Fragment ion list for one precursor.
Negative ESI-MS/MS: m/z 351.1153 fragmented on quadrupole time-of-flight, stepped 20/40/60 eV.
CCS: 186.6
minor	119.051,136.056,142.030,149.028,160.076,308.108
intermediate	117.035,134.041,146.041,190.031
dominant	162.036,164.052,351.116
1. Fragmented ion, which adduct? [M-H]-
2. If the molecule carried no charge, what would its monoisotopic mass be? 352.1223
3. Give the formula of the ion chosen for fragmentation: C20H16FN2O3-
4. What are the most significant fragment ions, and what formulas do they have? 164.052 C9H7FNO-, 162.036 C9H5FNO-, 146.041 C9H5FN-
5. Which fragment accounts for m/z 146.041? C9H5FN-
6. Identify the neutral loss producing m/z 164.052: C11H9NO2
7. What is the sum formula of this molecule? C20H17FN2O3
8. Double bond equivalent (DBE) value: 13
9. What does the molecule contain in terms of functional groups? amide, lactam, benzene ring, furan, aryl fluoride
10. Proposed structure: CC(NC(=O)C1CC(=O)Nc2cc(F)ccc21)c1cc2ccccc2o1
